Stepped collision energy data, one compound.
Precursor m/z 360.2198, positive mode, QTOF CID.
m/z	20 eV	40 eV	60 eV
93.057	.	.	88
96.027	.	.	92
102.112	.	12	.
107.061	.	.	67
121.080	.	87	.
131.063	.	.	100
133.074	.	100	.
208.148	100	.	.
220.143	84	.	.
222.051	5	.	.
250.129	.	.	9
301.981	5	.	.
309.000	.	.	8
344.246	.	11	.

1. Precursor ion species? [M+H]+
2. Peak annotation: 220.143 C12H18N3O+, 133.074 C8H9N2+, 107.061 C6H7N2+
3. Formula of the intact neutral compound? C19H26FN5O
4. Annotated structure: CCN1C(=O)CCC(CNC(C)c2cncc(F)c2)C1c1cnn(C)c1
